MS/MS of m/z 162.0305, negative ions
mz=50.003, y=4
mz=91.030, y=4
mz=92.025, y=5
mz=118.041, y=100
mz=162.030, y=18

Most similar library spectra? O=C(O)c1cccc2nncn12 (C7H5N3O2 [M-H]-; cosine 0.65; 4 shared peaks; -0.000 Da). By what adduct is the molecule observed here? [M-H]-. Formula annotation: C7H5N3O2. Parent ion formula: C7H4N3O2-. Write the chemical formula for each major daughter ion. 118.041 C6H4N3-. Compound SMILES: [nH]1ccc2c(C(=O)O)ncnc12. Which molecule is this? 7H-PYRROLO[2,3-D]PYRIMIDINE-4-CARBOXYLIC ACID. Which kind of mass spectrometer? Orbitrap ID-X. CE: NCE 15/20/60 merged.
